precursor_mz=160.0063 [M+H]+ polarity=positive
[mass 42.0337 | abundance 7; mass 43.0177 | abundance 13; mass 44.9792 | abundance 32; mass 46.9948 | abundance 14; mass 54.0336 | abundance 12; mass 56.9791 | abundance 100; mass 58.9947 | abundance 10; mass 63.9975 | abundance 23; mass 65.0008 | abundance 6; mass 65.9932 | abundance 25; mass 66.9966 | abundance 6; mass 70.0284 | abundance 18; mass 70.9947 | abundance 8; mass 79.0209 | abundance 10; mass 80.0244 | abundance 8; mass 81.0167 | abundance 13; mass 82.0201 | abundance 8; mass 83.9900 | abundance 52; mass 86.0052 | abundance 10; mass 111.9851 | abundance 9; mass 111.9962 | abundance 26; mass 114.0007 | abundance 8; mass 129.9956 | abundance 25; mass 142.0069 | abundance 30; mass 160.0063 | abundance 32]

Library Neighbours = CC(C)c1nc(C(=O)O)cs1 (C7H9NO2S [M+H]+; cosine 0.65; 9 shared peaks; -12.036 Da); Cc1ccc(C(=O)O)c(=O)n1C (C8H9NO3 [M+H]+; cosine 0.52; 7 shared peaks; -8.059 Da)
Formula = C5H5NO3S
Precursor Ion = C5H6NO3S+
Neutral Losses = CH2O (formaldehyde) to 129.9956, CH2O2 (formic acid (or H2O + CO)) to 114.0007
Rdbe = 4
Groups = carboxylic acid, alcohol, thiazole
Smiles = O=C(O)c1csc(CO)n1
Instrument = Orbitrap ID-X
Collision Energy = 60% (normalized)
